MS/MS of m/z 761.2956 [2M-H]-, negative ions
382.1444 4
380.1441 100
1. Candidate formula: C21H23N3O2S
2. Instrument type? Bruker timsTOF Pro 2
3. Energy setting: 20 eV
4. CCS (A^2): 261.5
